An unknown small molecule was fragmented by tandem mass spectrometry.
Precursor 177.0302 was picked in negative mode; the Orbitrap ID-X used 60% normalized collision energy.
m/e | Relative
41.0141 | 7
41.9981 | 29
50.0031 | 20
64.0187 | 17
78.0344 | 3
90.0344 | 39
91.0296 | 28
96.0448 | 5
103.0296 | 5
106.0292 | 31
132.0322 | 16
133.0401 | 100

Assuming [M-H]-, subtracting the adduct gives 177.0302 + 1.0073 = 178.0375 Da for the neutral.
Note: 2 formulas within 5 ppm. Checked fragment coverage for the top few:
C6H8F2N2S -0.8 ppm, 38%
C8H6N2O3 -2.1 ppm, 98%
For C8H6N2O3, m/z 133.0401 corresponds to C7H5N2O-; C6H8F2N2S offers no such fragment.
C8H6N2O3 explains the most fragment signal, so it is taken as the formula (-2.1 ppm, 7 rings plus double bonds).
Assign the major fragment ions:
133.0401 C7H5N2O-, loss of carbon dioxide (CO2)
132.0322 C7H4N2O-, loss of CHO2
106.0292 C6H4NO-, loss of C2HNO2
103.0296 C6H3N2-, loss of C2H2O3
91.0296 C5H3N2-, loss of C3H2O3
90.0344 C6H4N-, loss of C2HNO3
78.0344 C5H4N-, loss of C3HNO3
41.9981 CNO-, loss of C7H5NO2; cyanate
Portions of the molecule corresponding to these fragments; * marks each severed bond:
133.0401 *c1ccnc2c1CC(=O)N2
132.0322 *c1ccnc2c1CC(=O)N2
Everything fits O=C1Cc2c(C(=O)O)ccnc2N1, a C8H6N2O3 molecule.
